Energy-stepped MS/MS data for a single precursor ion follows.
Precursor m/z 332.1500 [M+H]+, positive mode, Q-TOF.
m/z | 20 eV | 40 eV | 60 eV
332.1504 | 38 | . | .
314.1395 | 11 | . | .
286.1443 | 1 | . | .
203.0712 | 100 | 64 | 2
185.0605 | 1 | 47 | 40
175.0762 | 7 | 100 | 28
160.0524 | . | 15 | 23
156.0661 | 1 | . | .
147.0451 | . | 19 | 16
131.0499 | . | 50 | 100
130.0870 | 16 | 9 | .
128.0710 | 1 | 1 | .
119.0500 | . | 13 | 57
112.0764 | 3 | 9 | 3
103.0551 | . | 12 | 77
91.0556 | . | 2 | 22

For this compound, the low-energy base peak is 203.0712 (C12H11O3+) and the high-energy base peak is 131.0499 (C9H7O+).
Q: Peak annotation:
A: 314.1395 C18H20NO4+; 203.0712 C12H11O3+; 185.0605 C12H9O2+; 175.0762 C11H11O2+; 160.0524 C10H8O2+; 147.0451 C9H7O2+; 131.0499 C9H7O+; 130.0870 C6H12NO2+
Q: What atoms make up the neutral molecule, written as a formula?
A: C18H21NO5
Q: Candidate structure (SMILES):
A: O=C(O)C1CCCN(C(=O)C2CC2c2ccc3c(c2)OCCO3)C1
